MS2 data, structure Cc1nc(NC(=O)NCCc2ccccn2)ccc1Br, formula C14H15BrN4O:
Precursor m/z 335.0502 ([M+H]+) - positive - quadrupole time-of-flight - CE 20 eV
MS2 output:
106.066 (18, C7H8N+), 123.092 (100, C7H11N2+), 149.072 (13, C8H9N2O+), 186.988 (6, C6H8BrN2+), 212.966 (47, C7H6BrN2O+), 335.050 (6, C14H16BrN4O+)
Ion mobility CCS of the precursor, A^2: 168.6
